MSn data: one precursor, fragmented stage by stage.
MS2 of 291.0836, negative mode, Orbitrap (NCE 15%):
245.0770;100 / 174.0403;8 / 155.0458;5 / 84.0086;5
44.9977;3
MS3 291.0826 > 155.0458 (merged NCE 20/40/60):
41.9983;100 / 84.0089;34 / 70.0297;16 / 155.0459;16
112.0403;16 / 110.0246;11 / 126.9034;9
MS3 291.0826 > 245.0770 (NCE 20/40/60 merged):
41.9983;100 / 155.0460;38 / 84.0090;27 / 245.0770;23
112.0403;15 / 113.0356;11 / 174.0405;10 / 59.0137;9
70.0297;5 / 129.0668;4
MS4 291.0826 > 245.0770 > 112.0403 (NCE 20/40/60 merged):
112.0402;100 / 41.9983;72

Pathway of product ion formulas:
C10H15N2O8- -(C4H8O5)-> C6H7N2O3-
C10H15N2O8- -(CH2O2)-> C9H13N2O6- -(C4H7NO4)-> C5H6NO2-
{"adduct": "[M+HCOO]-", "formula": "C9H14N2O6", "class": "Organooxygen compounds / Carbohydrates and carbohydrate conjugates", "name": "5,6-Dihydrouridine", "smiles": "O=C1CCN(C2OC(CO)C(O)C2O)C(=O)N1"}
